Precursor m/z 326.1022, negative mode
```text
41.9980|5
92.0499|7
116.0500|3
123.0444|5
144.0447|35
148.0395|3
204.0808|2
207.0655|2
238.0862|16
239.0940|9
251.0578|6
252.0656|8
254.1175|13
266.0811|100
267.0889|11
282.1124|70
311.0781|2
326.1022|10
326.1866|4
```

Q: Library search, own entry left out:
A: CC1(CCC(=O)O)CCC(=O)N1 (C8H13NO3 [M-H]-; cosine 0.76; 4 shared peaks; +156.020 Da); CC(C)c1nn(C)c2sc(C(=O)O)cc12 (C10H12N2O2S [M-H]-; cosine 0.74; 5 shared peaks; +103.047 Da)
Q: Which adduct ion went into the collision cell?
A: [M-H]-
Q: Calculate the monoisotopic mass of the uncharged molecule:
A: 327.1107
Q: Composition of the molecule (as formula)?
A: C18H17NO5
Q: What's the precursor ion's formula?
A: C18H16NO5-
Q: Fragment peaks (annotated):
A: 282.1124 C17H16NO3-, 267.0889 C16H13NO3-, 266.0811 C16H12NO3-, 254.1175 C16H16NO2-, 252.0656 C15H10NO3-, 238.0862 C15H12NO2-, 144.0447 C9H6NO-, 92.0499 C6H6N-
Q: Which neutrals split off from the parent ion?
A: CO2 (carbon dioxide) to 282.1124
Q: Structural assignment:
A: COc1ccc(C=CC(=O)Nc2ccccc2C(=O)O)cc1OC
Q: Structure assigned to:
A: tranilast
Q: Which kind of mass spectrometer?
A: Orbitrap ID-X
Q: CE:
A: 30% (normalized)
